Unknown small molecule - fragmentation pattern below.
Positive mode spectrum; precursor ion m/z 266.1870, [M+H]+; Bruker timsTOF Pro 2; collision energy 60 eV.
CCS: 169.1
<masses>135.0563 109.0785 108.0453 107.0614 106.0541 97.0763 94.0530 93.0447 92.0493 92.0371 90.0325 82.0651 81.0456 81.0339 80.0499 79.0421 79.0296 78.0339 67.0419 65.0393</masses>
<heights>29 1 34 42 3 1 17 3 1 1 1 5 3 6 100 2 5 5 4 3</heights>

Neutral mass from [M+H]+: 266.1870 - 1.0073 = 265.1797 Da.
Accurate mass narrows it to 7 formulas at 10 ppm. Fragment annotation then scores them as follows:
C14H23N3O2 +2.6 ppm, 99%
C9H24ClN7 +5.9 ppm, 24%
C7H20FN9O +8.4 ppm, 13%
Scoring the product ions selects C14H23N3O2 (mass error +2.6 ppm, RDBE 5).
Fragment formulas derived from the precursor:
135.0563 C7H7N2O+, loss of C7H17NO
108.0453 C6H6NO+, loss of C8H18N2O
107.0614 C6H7N2+, loss of C8H17NO2
94.0530 C5H6N2+, loss of C9H18NO2
81.0339 C5H5O+, loss of C9H19N3O
80.0499 C5H6N+, loss of C9H18N2O2
78.0339 C5H4N+, loss of C9H20N2O2
The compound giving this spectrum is N-(2,2-diethyl-3-hydroxypropyl)-4-ethylpyrimidine-5-carboxamide, C14H23N3O2, SMILES CCc1ncncc1C(=O)NCC(CC)(CC)CO.
